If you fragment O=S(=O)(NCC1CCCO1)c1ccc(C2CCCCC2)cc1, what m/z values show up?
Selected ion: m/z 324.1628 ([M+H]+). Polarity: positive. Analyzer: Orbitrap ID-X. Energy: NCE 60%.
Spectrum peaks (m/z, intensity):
43.0176 66 (C2H3O+)
55.0539 81 (C4H7+)
56.0492 263 (C3H6N+)
57.0696 94 (C4H9+)
67.0539 389 (C5H7+)
71.0488 47 (C4H7O+)
79.0539 82 (C6H7+)
81.0695 96 (C6H9+)
84.0804 456 (C5H10N+)
85.0644 100 (C5H9O+)
91.0538 1000 (C7H7+)
105.0695 186 (C8H9+)
117.0695 277 (C9H9+)
131.0852 132 (C10H11+)
177.1272 104
